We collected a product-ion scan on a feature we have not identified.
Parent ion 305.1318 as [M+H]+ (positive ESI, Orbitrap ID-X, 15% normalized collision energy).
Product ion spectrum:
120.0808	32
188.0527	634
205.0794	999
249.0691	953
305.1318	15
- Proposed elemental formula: C16H20N2O2S
- Structure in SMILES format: CC(C)(C)OC(=O)NC(Cc1ccccc1)c1nccs1
